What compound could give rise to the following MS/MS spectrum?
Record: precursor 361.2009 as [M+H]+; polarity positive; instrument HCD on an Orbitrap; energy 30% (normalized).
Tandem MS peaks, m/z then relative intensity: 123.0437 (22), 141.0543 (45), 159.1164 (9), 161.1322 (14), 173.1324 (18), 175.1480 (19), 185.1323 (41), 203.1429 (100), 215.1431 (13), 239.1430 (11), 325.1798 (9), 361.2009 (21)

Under [M+H]+, neutral M equals 361.2009 - 1.0073 = 360.1936 Da.
How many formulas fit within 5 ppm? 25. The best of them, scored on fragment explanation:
C21H28O5 -0.1 ppm, 97%
C14H28N6O3S -2.0 ppm, 82%
C15H29N4O4P +2.7 ppm, 82%
C14H25FN6O4 +4.1 ppm, 84%
C12H27F3N6OS +4.7 ppm, 82%
In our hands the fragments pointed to C21H28O5: -0.1 ppm, RDBE 8.
Here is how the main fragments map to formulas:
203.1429 C14H19O+, loss of C7H10O4
185.1323 C14H17+, loss of C7H12O5
175.1480 C13H19+, loss of C8H10O5
173.1324 C13H17+, loss of C8H12O5
161.1322 C12H17+, loss of C9H12O5
141.0543 C7H9O3+, loss of C14H20O2
123.0437 C7H7O2+, loss of C14H22O3
Proposed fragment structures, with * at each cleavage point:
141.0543 *CC1=C(O*)OC(C)CC1=O
123.0437 *CC1=C(*)OC(C)CC1=O
ID: CC1CC(=O)C2=C(O1)OC1(C)CCC3C(C)(C)C4OC4C(=O)C3(C)C1C2  FORMULA: C21H28O5
